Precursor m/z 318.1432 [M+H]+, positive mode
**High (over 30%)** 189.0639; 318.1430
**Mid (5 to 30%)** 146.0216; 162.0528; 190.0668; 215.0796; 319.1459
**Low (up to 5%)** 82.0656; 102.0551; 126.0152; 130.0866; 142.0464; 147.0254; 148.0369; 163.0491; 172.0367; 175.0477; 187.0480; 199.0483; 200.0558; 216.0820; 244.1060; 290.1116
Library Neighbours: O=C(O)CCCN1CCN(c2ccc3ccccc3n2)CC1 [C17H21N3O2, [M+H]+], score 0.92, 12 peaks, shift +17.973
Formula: C14H18F3N3O2
Smiles: FC(F)(F)c1ccc(N2CCN(CC(=O)OCC)CC2)nc1
Instrument: Bruker timsTOF Pro 2
Collision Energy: stepped 20/40/60 eV
Ccs: 174.3
